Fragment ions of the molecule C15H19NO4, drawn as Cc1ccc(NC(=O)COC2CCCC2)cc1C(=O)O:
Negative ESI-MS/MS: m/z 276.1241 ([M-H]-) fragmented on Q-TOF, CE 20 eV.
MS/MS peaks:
106.0655=33.6 164.0715=13.6 232.1337=100.0 276.1237=40.3
CCS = 191.6
